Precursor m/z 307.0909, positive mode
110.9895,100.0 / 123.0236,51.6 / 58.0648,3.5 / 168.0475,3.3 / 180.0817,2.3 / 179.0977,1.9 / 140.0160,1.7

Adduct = [M+H]+
Candidate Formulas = C15H15FN2O2S (-0.7 ppm), C13H17F2O4P (+1.2 ppm), C10H16ClFN6S (+2.1 ppm), C9H18Cl2F2N4O (+3.4 ppm), C10H18F4N2S2 (-3.7 ppm); 30 CHNOPSFCl formulas within 5 ppm
Formula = C15H15FN2O2S
Name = N-(3-{[(2-fluorophenyl)carbonyl]amino}propyl)thiophene-2-carboxamide
Smiles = O=C(NCCCNC(=O)c1ccccc1F)c1cccs1
Instrument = Orbitrap ID-X
Collision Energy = 60% (normalized)
